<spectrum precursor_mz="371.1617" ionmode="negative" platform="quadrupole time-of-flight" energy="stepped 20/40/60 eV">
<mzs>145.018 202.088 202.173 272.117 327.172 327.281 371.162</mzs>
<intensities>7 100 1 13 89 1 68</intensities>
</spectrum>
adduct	[M-H]-
neutral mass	372.1685
precursor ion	C20H23N2O5-
fragments	327.172 C19H23N2O3-, 272.117 C15H16N2O3-, 202.088 C12H12NO2-
neutral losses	CO2 (carbon dioxide) to 327.172
formula	C20H24N2O5
rdbe	10
groups	carboxylic acid; amide; imide; benzene ring; piperidine
smiles	CCCCN1C(=O)c2ccc(C(=O)N3CC(C(=O)O)CCC3C)cc2C1=O
